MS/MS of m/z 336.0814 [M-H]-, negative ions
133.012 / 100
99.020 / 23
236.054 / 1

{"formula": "C18H15N3O2S", "precursor_ion": "C18H14N3O2S-", "fragments": "99.020 C3H3N2O2-", "groups": "amide; benzene ring; thiazole", "smiles": "NC(=O)CNC(=O)c1sc(-c2ccccc2)nc1-c1ccccc1", "name": "2-[(2,4-diphenyl-1,3-thiazol-5-yl)formamido]acetamide", "instrument": "Bruker timsTOF Pro 2", "collision_energy": "40 eV", "ccs": "194.2"}
